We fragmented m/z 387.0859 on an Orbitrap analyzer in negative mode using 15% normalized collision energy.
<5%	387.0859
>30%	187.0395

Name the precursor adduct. [M-H]-. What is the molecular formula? C23H16O6. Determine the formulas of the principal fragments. 187.0395 C11H7O3-. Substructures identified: carboxylic acid, phenol, benzene ring. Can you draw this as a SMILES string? c12ccccc1c(Cc1c(O)c(C(=O)O)cc3ccccc13)c(O)c(C(=O)O)c2. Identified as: Pamoic acid.
